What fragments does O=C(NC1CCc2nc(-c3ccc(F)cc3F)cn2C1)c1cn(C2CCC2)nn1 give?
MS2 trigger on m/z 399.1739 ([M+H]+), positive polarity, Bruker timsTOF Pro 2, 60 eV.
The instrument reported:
{"MZ": [127.0364,139.0364,154.0475,193.0582,206.0671,207.0736,218.0663,219.0731,231.0736,233.0894,260.1002,276.0947], "y": [0.079,0.105,0.115,0.542,0.093,0.154,0.074,0.117,0.118,1.000,0.079,0.337]}
Ion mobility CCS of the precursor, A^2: 202.4
